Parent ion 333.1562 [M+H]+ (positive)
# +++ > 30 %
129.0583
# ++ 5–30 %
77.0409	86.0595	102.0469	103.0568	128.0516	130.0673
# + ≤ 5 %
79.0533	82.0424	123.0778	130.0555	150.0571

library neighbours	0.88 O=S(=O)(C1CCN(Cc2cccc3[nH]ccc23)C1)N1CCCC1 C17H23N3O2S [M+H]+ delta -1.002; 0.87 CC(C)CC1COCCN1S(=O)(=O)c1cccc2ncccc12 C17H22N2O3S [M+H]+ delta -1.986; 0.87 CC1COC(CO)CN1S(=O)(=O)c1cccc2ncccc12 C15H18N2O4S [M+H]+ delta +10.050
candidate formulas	C16H20N4O4 (+1.4 ppm), C11H20F4N4O3 (+5.3 ppm), C11H26FN2O6P (-7.0 ppm), C12H26ClFN2O5 (-7.5 ppm); 48 CHNOPSFCl formulas within 10 ppm
formula	C16H20N4O4
groups	carboxylic acid, amide, pyrazole
smiles	C(CC)C(C(=O)O)n1ccc(NC(=O)c2noc3c2CCCC3)n1
name	2-[3-(4,5,6,7-tetrahydro-1,2-benzoxazole-3-amido)-1H-pyrazol-1-yl]pentanoic acid
instrument	Bruker timsTOF Pro 2
collision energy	60 eV
ccs	184.3
